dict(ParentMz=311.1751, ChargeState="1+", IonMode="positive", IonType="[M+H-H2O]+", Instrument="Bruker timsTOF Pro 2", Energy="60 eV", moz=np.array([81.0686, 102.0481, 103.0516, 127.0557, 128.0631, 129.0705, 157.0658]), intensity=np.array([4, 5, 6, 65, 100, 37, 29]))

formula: C19H24N2O3
smiles: CNC(=O)CC1(O)CCCN(C(=O)c2ccc3c(c2)CCC=C3)C1
